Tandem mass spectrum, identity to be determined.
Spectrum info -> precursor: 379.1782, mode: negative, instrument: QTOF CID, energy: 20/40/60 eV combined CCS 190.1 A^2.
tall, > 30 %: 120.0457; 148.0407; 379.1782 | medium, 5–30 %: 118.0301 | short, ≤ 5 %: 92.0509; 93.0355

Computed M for [M-H]-: 379.1782 + 1.0073 = 380.1855
For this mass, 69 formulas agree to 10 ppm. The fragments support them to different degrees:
C14H24N10OS -0.1 ppm, 100%
C18H25FN4O4 -1.3 ppm, 100%
C21H24N4O3 +1.7 ppm, 100%
C19H29N2O4P -2.7 ppm, 100%
C11H22F2N10O3 +2.7 ppm, 100%
Result: C21H24N4O3 (+1.7 ppm, RDBE 12). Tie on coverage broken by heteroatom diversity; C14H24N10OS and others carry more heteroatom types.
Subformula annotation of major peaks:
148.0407 C8H6NO2-, loss of C13H17N3O
120.0457 C7H6NO-, loss of C14H17N3O2
118.0301 C7H4NO-, loss of C14H19N3O2
Structure: O=C(CCN1C(=O)COc2ccccc21)Nc1cnccc1N1CCCCC1 (C21H24N4O3).
